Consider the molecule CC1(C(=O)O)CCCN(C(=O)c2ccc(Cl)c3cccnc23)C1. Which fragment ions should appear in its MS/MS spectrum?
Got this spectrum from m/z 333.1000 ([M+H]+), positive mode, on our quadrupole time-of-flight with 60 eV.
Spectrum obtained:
126.035 21 C9H4N+
127.042 23 C9H5N+
135.000 2
154.041 3
162.011 100 C9H5ClN+
190.006 46 C10H5ClNO+
CCS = 171.6
